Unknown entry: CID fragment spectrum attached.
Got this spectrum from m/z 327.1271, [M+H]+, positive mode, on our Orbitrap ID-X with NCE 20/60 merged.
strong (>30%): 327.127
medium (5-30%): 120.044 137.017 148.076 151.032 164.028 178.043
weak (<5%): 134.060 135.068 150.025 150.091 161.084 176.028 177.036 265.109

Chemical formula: C17H18N4OS
Predicted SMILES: COc1cccc(N2CCN(c3nc4cnccc4s3)CC2)c1
Best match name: 1-(3-methoxyphenyl)-4-{[1,3]thiazolo[4,5-c]pyridin-2-yl}piperazine
